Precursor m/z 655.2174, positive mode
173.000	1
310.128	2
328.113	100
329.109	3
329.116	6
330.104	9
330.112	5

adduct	[2M+H]+
formula	C16H19ClFNO3
instrument	Bruker timsTOF Pro 2
collision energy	20 eV
ccs	234.2
